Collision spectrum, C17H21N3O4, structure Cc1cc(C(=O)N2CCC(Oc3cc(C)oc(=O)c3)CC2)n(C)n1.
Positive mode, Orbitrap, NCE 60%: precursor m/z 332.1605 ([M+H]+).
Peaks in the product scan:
123.0548 100 C6H7N2O+
67.0538 20 C5H7+
127.0385 10 C6H7O3+
110.0596 6 C6H8NO+
152.0814 5 C7H10N3O+
109.0756 4
